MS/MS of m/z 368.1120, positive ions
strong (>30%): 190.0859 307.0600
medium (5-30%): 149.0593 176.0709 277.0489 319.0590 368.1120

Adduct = [M+H]+
Formula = C20H17NO6
Fragments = 319.0590 C19H11O5+; 307.0600 C18H11O5+; 190.0859 C11H12NO2+
Class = Phthalide isoquinolines
Name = bicuculline
Smiles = CN1CCc2cc3c(cc2C1C1OC(=O)c2c1ccc1c2OCO1)OCO3
Main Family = Papaveraceae
Instrument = Orbitrap ID-X
Collision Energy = NCE 30
